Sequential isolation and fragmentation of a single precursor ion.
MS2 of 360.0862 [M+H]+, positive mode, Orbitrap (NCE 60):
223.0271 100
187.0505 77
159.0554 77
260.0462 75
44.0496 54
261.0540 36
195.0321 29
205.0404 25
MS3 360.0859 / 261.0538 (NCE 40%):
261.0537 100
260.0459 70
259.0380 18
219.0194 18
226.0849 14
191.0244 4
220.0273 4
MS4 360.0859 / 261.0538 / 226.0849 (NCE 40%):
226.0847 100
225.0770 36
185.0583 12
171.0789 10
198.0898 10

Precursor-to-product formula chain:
C16H15ClN5O3+, minus C4H5NO2 gives C12H10ClN4O+, minus Cl gives C12H10N4O+
Empirical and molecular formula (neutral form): C16H14ClN5O3. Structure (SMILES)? NC(=O)c1ccc(NC(=O)c2ccc(Cl)c(N3CCNC3=O)c2)cn1. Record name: 5-[4-chloro-3-(2-oxoimidazolidin-1-yl)benzamido]pyridine-2-carboxamide.
